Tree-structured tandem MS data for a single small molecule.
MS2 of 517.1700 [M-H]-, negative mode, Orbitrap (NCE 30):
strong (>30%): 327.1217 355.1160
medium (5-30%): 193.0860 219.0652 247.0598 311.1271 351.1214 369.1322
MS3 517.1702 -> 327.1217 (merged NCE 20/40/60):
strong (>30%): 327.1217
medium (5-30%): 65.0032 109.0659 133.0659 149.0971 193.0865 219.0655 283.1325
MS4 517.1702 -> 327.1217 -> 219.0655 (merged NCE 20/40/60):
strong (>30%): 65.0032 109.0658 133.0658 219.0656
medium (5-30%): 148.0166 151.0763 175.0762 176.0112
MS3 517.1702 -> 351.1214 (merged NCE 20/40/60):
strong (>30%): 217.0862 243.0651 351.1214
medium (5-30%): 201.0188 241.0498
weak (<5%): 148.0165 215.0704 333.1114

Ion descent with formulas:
C26H29O11- -(C7H10O6)-> C19H19O5- -(C7H8O)-> C12H11O4-
C26H29O11- -(C5H10O6)-> C21H19O5-
1. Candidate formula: C26H30O11
2. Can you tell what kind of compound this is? Flavonoid glycosides
3. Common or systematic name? Phellamurin
4. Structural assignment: CC(C)=CCc1c(OC2OC(CO)C(O)C(O)C2O)cc(O)c2c1OC(c1ccc(O)cc1)C(O)C2=O
